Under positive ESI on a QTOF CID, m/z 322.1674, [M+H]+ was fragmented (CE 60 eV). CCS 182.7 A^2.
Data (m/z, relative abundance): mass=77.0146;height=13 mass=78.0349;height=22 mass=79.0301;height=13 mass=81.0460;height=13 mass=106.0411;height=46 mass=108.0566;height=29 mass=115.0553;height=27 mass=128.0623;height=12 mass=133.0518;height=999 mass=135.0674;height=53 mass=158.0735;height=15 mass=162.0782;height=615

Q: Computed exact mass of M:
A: 321.1590
Q: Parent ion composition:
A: C18H20N5O+
Q: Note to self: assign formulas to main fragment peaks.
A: 162.0782 C7H8N5+; 135.0674 C6H7N4+; 133.0518 C6H5N4+
Q: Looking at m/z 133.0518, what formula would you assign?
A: C6H5N4+
Q: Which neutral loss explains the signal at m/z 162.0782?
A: C11H12O
Q: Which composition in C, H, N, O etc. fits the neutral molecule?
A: C18H19N5O
Q: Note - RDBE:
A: 12
Q: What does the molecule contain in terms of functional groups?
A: methoxy; benzene ring; pyrazole; pyrimidine
Q: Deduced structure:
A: C1(c2cccc(OC)c2)=CCN(c2ncnc3c2cnn3C)CC1
